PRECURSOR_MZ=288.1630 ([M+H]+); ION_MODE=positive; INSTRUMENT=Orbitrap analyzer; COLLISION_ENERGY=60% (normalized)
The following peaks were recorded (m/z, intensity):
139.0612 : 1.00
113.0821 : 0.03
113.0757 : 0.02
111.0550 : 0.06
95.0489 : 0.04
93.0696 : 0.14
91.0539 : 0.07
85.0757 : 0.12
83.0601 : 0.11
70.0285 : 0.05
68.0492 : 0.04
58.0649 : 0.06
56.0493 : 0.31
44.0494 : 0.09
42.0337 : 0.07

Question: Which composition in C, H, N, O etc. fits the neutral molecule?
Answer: C12H19F2N5O
Question: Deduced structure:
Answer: Cc1c(NC(=O)NCC2CCCCC2(F)F)nnn1C
